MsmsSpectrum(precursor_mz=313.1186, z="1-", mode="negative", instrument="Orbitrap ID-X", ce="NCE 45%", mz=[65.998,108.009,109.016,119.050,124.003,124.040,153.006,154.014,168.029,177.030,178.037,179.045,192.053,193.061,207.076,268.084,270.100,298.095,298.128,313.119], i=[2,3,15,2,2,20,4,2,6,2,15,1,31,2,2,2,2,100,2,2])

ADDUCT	[M-H]-
CANDIDATE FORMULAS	C12H18F4N2O3 (+1.7 ppm), C17H18N2O4 (-2.5 ppm), C8H20FN6O4P (-2.8 ppm); 22 CHNOPSFCl formulas within 5 ppm
FORMULA	C17H18N2O4
RDBE	10
SMILES	COc1c[nH]c(C(=O)N2CCOC(c3ccccc3)C2)cc1=O
